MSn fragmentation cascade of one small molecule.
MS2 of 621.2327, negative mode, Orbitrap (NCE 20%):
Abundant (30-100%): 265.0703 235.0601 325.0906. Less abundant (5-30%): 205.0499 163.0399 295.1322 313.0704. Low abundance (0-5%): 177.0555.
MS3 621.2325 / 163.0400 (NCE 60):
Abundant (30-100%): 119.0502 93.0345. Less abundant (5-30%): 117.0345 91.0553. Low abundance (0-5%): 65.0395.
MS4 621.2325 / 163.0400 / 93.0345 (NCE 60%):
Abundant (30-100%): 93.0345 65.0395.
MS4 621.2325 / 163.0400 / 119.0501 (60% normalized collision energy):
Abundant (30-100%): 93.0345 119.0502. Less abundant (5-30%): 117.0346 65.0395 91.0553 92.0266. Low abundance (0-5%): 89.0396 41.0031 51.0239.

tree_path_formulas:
C34H37O11-, minus C25H30O8 gives C9H7O3-, minus C3H2O2 gives C6H5O-
C34H37O11-, minus C25H30O8 gives C9H7O3-, minus CO2 gives C8H7O-
ADDUCT: [M-H]-
FORMULA: C34H38O11
SMILES: O=C(CCc1ccc(O)cc1)CC(CCc1ccc(O)cc1)OC1OC(COC(=O)C=Cc2ccc(O)cc2)C(O)C(O)C1O
